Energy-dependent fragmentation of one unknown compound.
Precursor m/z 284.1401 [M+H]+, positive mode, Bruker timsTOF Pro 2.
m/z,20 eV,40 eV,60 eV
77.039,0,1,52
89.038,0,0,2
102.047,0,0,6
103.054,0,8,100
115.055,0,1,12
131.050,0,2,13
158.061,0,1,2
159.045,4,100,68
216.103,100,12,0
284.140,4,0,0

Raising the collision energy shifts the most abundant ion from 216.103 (C13H14NO2+) to 103.054 (C8H7+).
fragments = 216.103 C13H14NO2+, 159.045 C10H7O2+, 131.050 C9H7O+, 115.055 C9H7+, 103.054 C8H7+, 77.039 C6H5+
formula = C16H17N3O2
smiles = Cc1c(C(=O)NC(C)Cn2ccnc2)oc2ccccc12
name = N-[1-(1H-imidazol-1-yl)propan-2-yl]-3-methyl-1-benzofuran-2-carboxamide
